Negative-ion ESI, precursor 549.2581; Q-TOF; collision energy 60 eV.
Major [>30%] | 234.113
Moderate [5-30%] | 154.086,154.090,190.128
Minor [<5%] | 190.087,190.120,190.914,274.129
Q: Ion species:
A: [2M-H]-
Q: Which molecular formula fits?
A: C13H19F2NO3
Q: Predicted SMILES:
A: CC1C(C(=O)N2CCCC(CCC(=O)O)C2)C1(F)F
